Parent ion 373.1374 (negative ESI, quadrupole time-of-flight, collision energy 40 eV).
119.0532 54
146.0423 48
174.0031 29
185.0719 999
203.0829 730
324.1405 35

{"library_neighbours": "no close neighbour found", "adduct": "[M-H]-", "formula": "C20H20F2N2O3", "smiles": "CC(NC(=O)c1ccccc1N1CCCC1=O)c1ccccc1OC(F)F"}
